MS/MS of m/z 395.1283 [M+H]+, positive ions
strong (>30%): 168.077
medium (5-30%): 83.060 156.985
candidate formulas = C18H20ClFN4O3 (+0.6 ppm), C17H28FO3PS2 (+2.2 ppm), C17H24ClFO7 (+4.0 ppm), C10H26N4O8S2 (+4.6 ppm); 87 CHNOPSFCl formulas within 5 ppm
formula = C18H20ClFN4O3
smiles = c1(C(=O)NC2CCN(c3cn(C)c(=O)n(C)c3=O)CC2)cc(F)cc(Cl)c1
instrument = Orbitrap ID-X
collision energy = NCE 60
